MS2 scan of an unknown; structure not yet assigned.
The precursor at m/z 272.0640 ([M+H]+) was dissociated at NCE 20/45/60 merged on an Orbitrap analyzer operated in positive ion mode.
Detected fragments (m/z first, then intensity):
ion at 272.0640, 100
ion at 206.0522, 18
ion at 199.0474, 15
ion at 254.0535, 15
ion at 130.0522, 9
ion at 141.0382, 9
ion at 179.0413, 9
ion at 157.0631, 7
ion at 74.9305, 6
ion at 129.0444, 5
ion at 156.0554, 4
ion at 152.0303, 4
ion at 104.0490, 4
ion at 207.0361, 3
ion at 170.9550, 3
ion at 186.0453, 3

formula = C11H8F3N3O2
smiles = n1c(C(=O)O)cc2nc(C3CC3)cc(C(F)(F)F)n12
